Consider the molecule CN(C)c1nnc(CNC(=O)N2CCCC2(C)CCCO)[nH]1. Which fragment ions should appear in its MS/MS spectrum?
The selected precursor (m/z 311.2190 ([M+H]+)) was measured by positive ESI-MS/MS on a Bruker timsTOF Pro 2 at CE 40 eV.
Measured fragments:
strong (>30%): 125.0827 [C5H9N4+]
medium (5-30%): 67.0541 [C5H7+] 71.0607 [C3H7N2+] 84.0808 [C5H10N+] 85.0649 [C5H9O+] 109.1016 [C8H13+] 110.0984 [C7H12N+] 127.1120 [C8H15O+] 142.1091 [C5H12N5+] 144.1390 [C8H18NO+] 152.1075 [C9H14NO+] 168.0881 [C6H10N5O+]
weak (<5%): 81.0700 [C6H9+] 86.0600 [C4H8NO+] 107.0855 [C8H11+] 124.1118 [C8H14N+]
Collision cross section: 172.8
